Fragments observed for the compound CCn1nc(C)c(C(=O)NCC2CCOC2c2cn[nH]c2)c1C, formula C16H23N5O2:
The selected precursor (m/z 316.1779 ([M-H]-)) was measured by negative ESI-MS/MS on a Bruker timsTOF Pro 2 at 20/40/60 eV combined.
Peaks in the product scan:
mz  Int. [%]  Ion
81.0456  4  C4H5N2-
107.0619  16  C6H7N2-
137.0717  100  C7H9N2O-
149.0722  13  C8H9N2O-
Ion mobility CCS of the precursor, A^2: 178.3
